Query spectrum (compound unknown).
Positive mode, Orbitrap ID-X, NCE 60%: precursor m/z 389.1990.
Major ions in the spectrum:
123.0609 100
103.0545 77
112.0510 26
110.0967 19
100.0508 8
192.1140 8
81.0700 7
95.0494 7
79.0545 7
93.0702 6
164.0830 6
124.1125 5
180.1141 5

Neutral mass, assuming [M+H]+: 389.1990 - 1.0073 = 388.1917 Da.
Taking C20H25FN4O3 from the 43 candidates at 5 ppm (+1.7 ppm error, RDBE 10).
Here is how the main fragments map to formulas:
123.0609 C8H8F+, loss of C12H18N4O3
112.0510 C4H6N3O+, loss of C16H20FNO2
110.0967 C7H12N+, loss of C13H14FN3O3
103.0545 C8H7+, loss of C12H19FN4O3
100.0508 C3H6N3O+, loss of C17H20FNO2
81.0700 C6H9+, loss of C14H17FN4O3
79.0545 C6H7+, loss of C14H19FN4O3
Assigned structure Cn1c(C2C(C3CC3)CCN2C(=O)COCCc2cccc(F)c2)n[nH]c1=O; molecular formula C20H25FN4O3.
